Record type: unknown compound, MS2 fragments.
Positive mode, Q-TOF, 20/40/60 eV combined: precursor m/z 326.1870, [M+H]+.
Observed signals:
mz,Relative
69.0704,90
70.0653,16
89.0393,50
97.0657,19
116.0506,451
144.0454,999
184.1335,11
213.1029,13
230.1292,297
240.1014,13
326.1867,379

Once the [M+H]+ adduct is accounted for, M = 326.1870 - 1.0073 = 325.1797 Da.
10 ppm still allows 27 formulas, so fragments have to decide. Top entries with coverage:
C12H23N9S 0.0 ppm, 99%
C19H23N3O2 +2.1 ppm, 100%
C12H20FN9O +6.9 ppm, 100%
C14H21F2N7 -9.0 ppm, 99%
Tie-break: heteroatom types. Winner C19H23N3O2 (+2.1 ppm, RDBE 10); runner-up C12H20FN9O needs more element kinds.
So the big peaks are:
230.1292 C13H16N3O+, loss of C6H8O
144.0454 C9H6NO+, loss of C10H18N2O
116.0506 C8H6N+, loss of C11H18N2O2
69.0704 C5H9+, loss of C14H15N3O2
Structural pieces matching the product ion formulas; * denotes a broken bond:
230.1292 *N1CCC(NC(=O)c2cccc3cc[nH]c23)C1
144.0454 *C(=O)c1cccc2cc[nH]c12
116.0506 *c1cccc2cc[nH]c12
69.0704 *C1CCCC1
Formula C19H23N3O2 - structure O=C(NC1CCN(C(=O)C2CCCC2)C1)c1cccc2cc[nH]c12.
